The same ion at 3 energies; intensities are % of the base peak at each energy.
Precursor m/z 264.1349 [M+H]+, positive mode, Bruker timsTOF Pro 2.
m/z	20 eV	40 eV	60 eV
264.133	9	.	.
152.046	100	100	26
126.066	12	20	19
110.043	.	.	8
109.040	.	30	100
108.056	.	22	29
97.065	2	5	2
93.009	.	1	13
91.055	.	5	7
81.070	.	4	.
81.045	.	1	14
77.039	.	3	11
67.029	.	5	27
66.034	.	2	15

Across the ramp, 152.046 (C6H6N3O2+) is the base peak at the low end and 109.040 (C5H5N2O+) at the high end.
Formula	C13H17N3O3
Smiles	Cc1cc(NC(=O)C2CCOC2C2CC2)nc(=O)[nH]1
